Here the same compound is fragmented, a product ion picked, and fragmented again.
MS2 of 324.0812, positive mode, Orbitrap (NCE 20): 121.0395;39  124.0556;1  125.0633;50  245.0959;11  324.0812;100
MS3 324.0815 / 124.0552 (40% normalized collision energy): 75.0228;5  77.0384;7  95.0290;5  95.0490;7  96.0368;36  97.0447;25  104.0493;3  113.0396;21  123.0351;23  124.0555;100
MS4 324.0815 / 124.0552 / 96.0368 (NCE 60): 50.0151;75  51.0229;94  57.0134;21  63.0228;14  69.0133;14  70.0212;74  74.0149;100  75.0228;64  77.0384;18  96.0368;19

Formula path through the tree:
C14H15FN3O3S+, minus C7H8N2O3S gives C7H7FN+, minus CH2N gives C6H5F+
- Which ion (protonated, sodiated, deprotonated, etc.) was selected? [M+H]+
- Which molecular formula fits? C14H14FN3O3S
- Any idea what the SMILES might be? CS(=O)(=O)N(CC(=O)Nc1cccnc1)c1cccc(F)c1
